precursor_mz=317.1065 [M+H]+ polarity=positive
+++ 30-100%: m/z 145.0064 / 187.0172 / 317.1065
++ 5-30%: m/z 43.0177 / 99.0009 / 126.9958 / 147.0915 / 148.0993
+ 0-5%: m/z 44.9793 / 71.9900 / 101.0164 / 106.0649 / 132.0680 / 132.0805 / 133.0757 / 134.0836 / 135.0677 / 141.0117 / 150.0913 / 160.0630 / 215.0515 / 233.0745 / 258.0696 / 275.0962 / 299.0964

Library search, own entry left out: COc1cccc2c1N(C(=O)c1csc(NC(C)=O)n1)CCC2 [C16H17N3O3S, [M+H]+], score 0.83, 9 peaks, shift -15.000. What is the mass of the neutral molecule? 316.0994. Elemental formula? C15H16N4O2S. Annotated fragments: 148.0993 C9H12N2+, 147.0915 C9H11N2+, 126.9958 C4H3N2OS+, 99.0009 C3H3N2S+, 43.0177 C2H3O+. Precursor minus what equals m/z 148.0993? C6H5N2O2S. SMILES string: CC(=O)Nc1nc(C(=O)Nc2ccc3c(c2)N(C)CC3)cs1. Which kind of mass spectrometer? Orbitrap ID-X, MSn scans merged into one pseudo-MS2. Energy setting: NCE 15/20/40/60 merged.
